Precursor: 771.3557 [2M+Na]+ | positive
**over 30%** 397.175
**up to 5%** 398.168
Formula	C20H26N2O5
Precursor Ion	C40H52N4NaO10+
Instrument	Bruker timsTOF Pro 2
Collision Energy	60 eV
Ccs	271.9
